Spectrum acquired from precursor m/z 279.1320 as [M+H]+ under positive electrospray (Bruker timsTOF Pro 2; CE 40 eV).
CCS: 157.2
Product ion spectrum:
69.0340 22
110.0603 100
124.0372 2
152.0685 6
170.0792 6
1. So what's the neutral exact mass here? 278.1242
2. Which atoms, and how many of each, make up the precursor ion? C12H18F3N2O2+
3. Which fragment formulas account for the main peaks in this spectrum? 170.0792 C6H11F3NO+, 110.0603 C6H8NO+, 69.0340 C4H5O+
4. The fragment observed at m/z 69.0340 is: C4H5O+
5. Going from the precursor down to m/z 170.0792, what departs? C6H7NO
6. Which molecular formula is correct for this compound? C12H17F3N2O2
7. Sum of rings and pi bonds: 4
8. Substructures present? alcohol; tertiary amine; piperidine; trifluoromethyl
9. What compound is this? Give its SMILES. Cc1nc(CN2CCCC(O)(C(F)(F)F)C2)c(C)o1
